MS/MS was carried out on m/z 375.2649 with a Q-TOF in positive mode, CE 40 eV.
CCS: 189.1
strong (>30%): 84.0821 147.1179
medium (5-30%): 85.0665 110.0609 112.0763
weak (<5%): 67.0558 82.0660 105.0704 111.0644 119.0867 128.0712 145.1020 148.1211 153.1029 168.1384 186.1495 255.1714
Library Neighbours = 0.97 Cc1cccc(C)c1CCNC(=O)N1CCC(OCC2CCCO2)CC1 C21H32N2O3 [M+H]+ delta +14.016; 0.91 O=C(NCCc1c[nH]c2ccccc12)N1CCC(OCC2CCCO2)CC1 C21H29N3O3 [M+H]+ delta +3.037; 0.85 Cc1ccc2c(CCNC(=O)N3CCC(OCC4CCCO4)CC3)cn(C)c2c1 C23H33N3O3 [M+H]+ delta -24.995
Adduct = [M+H]+
Formula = C22H34N2O3
Fragments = 147.1179 C11H15+; 110.0609 C6H8NO+; 84.0821 C5H10N+
Rdbe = 7
Groups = urea, benzene ring, piperidine
Smiles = Cc1cc(C)c(CCNC(=O)N2CCC(OCC3CCCO3)CC2)c(C)c1
